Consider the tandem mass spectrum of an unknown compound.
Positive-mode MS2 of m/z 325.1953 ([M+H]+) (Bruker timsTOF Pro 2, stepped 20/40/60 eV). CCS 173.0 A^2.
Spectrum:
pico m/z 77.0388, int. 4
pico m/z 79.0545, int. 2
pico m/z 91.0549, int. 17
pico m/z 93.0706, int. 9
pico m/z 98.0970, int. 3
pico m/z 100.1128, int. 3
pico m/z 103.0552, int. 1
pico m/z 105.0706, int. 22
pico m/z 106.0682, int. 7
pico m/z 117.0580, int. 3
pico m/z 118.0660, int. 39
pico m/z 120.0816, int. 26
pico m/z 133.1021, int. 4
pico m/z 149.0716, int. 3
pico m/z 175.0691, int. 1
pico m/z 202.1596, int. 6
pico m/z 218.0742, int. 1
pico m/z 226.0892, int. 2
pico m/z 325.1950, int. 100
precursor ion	C17H29N2O2S+
diagnostic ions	91.0549 = benzyl/tropylium; 77.0388 = phenyl
formula	C17H28N2O2S
smiles	CCCS(=O)(=O)NCc1ccccc1CN1CCCC(C)C1
